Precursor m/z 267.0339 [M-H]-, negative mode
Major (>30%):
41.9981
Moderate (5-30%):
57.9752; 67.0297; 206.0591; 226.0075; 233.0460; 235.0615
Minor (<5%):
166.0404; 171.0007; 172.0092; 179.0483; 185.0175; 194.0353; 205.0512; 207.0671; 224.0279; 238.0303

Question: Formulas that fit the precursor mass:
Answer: C12H10ClFN2O2 (-1.1 ppm), C7H11Cl2FN6 (+2.0 ppm), C6H11F3O8 (+2.1 ppm), C13H8N4OS (-2.6 ppm), C8H11F2N2O4P (-4.8 ppm); 18 CHNOPSFCl formulas within 5 ppm
Question: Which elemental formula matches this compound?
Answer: C13H8N4OS
Question: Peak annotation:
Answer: 224.0279 C12H6N3S-, 67.0297 C3H3N2-, 41.9981 CNO-
Question: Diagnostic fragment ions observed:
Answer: 41.9981 = cyanate
Question: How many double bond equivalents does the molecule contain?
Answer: 12
Question: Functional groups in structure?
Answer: lactam; benzene ring; imidazole; thiazole
Question: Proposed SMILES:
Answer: O=C1Nc2ccc3ncsc3c2C1=Cc1cnc[nH]1
Question: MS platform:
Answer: Orbitrap ID-X
Question: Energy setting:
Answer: NCE 60%
